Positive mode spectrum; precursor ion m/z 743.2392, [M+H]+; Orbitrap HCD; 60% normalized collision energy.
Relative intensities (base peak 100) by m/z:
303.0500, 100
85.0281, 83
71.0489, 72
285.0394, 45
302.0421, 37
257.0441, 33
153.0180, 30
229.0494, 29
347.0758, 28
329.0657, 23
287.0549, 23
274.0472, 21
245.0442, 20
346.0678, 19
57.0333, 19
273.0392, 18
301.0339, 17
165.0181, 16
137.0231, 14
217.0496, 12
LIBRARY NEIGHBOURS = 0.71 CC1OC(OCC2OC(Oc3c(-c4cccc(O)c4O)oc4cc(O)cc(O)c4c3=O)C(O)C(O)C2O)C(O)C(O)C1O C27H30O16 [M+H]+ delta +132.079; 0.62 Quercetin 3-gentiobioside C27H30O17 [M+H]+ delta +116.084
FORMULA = C33H42O19
SMILES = CC1OC(OCC2OC(Oc3c(-c4ccc(OCCO)c(OCCO)c4)oc4cc(OCCO)cc(O)c4c3=O)C(O)C(O)C2O)C(O)C(O)C1O
NAME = Troxerutin
